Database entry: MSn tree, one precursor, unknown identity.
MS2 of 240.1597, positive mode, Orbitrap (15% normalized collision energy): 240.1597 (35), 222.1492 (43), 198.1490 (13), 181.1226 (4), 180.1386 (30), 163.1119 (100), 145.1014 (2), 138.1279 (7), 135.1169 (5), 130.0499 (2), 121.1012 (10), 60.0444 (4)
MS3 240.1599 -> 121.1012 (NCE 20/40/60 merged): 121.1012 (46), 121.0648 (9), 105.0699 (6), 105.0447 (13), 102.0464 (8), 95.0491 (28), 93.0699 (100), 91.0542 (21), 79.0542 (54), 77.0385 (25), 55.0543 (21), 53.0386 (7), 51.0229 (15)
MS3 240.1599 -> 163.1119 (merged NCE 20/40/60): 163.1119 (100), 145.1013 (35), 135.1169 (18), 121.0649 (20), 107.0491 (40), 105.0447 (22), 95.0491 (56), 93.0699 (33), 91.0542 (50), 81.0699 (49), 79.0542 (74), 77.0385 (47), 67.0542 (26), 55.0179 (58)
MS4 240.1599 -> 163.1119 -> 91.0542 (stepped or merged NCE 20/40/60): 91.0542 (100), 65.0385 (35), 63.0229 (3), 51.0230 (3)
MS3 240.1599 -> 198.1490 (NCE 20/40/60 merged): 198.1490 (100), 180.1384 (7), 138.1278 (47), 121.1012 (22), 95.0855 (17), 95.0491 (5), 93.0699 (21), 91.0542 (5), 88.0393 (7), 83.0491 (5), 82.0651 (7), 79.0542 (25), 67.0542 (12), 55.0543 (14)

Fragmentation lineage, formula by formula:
C13H22NO3+ -(C4H9NO3)-> C9H13+
C13H22NO3+ -(C2H7NO2)-> C11H15O+ -(C4H8O)-> C7H7+
C13H22NO3+ -(C2H2O)-> C11H20NO2+
Question: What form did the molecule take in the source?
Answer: [M+H]+
Question: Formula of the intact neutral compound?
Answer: C13H21NO3
Question: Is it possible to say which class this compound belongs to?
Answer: Carboxylic acids and derivatives / Amino acids, peptides, and analogues
Question: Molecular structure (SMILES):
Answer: CCCC=CC=CCC(CC(=O)O)NC(C)=O
Question: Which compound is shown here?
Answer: (5E,7E)-3-acetamidoundeca-5,7-dienoic acid
